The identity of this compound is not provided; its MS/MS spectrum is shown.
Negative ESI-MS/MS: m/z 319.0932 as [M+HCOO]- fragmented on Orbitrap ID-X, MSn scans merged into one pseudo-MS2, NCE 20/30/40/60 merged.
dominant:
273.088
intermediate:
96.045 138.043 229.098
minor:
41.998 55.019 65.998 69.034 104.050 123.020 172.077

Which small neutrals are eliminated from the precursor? CH2O2 (formic acid from the adduct) to 273.088. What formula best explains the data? C14H14N2O4. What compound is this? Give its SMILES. Cc1noc(C)c1C(=O)NCc1cccc(C(=O)O)c1. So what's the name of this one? 3-{[(3,5-dimethyl-1,2-oxazol-4-yl)formamido]methyl}benzoic acid.
